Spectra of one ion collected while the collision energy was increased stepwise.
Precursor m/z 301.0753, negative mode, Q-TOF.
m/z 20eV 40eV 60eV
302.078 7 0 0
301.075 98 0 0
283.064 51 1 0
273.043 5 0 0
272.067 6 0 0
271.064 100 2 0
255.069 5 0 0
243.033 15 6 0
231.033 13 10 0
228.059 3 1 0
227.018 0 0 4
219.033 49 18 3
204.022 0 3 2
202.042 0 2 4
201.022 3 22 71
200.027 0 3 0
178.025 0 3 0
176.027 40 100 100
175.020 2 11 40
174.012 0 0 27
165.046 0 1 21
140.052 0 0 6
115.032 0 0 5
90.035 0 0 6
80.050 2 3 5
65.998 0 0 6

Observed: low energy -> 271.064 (C15H12ClN2O-) base peak; high energy -> 176.027 (C10H7ClN-) base peak.
Q: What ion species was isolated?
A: [M-H]-
Q: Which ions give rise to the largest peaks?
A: 283.064 C16H12ClN2O-; 271.064 C15H12ClN2O-; 243.033 C13H8ClN2O-; 231.033 C12H8ClN2O-; 219.033 C11H8ClN2O-; 201.022 C11H6ClN2-; 176.027 C10H7ClN-; 174.012 C10H5ClN-
Q: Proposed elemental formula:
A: C16H15ClN2O2
Q: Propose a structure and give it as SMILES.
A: O=C(c1cc(-c2ccc(Cl)cc2)c[nH]1)N1CCC12COC2
